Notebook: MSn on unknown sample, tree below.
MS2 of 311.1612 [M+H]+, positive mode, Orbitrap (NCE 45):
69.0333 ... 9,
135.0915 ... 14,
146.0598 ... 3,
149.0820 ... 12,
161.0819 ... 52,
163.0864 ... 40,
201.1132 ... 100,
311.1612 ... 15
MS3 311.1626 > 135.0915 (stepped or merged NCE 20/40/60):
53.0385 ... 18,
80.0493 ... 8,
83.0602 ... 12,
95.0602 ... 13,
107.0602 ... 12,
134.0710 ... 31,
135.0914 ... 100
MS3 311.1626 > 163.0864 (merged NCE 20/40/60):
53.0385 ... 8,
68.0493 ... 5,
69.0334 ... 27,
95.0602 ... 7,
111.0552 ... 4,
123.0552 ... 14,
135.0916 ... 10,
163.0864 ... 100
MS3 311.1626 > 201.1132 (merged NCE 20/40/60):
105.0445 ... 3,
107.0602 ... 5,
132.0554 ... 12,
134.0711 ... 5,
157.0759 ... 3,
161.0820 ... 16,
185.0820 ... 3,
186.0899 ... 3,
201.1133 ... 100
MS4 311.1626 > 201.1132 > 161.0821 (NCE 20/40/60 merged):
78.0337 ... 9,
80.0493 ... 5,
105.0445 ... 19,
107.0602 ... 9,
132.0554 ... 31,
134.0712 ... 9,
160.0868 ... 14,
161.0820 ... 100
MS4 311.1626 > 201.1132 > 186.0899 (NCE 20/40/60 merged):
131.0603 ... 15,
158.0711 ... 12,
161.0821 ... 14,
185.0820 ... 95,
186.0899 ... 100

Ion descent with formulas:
C16H19N6O+ -(C8H8N4O)-> C8H11N2+
C16H19N6O+ -(C7H8N4)-> C9H11N2O+
C16H19N6O+ -(C5H6N2O)-> C11H13N4+ -(C3H4)-> C8H9N4+
C16H19N6O+ -(C5H6N2O)-> C11H13N4+ -(CH3)-> C10H10N4+
{"formula": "C16H18N6O", "smiles": "Cc1ccc(=O)n(CC2CN(c3ncnc4cc(C)[nH]c34)C2)n1", "name": "6-methyl-2-[(1-{6-methyl-5H-pyrrolo[3,2-d]pyrimidin-4-yl}azetidin-3-yl)methyl]-2,3-dihydropyridazin-3-one"}
